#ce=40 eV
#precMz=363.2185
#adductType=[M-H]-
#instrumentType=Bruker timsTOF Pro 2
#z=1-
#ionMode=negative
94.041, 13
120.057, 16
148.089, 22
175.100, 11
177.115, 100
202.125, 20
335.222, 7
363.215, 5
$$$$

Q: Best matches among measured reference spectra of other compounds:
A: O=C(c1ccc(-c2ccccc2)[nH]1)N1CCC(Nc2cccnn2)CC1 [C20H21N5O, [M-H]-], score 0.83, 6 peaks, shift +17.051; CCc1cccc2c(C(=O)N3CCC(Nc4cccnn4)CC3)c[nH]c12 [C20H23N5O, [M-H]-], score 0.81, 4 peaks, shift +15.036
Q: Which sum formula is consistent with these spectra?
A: C22H28N4O
Q: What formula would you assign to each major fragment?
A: 202.125 C13H16NO-; 177.115 C9H13N4-; 148.089 C8H10N3-
Q: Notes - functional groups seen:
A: amide, benzene ring, piperidine
Q: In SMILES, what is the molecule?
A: O=C(C1CCC(c2ccccc2)CC1)N1CCC(Nc2cccnn2)CC1
